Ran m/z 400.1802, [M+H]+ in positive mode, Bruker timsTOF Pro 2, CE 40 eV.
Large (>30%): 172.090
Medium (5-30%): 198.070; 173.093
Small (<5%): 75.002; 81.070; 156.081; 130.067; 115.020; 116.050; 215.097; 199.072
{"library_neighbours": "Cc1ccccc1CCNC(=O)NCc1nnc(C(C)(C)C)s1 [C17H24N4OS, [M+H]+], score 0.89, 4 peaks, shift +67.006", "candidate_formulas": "C20H25N5O2S (+0.1 ppm), C11H27FN9O2PS (-0.2 ppm), C16H33NO6S2 (-5.0 ppm), C13H25F3N7O2P (-7.6 ppm), C15H23ClFN9O (+7.8 ppm); 92 CHNOPSFCl formulas within 10 ppm", "formula": "C20H25N5O2S", "precursor_ion": "C20H26N5O2S+", "fragments": "198.070 C8H12N3OS+; 172.090 C7H14N3S+", "groups": "nitrile, urea, benzene ring", "smiles": "CC(C)CCc1nnc(NC(=O)NC2(c3ccc(C#N)cc3)CCOCC2)s1"}
